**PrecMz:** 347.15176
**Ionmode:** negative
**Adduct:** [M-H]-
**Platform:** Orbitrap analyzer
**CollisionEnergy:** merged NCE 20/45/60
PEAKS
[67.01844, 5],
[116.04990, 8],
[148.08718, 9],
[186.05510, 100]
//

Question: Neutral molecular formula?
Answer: C20H20N4O2
Question: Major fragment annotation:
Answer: 116.04990 C8H6N-, 67.01844 C4H3O-
Question: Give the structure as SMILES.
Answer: Cc1cc(N2CC3C(=O)N(c4ccccc4)C(=O)C3C2)nc(C2CC2)n1
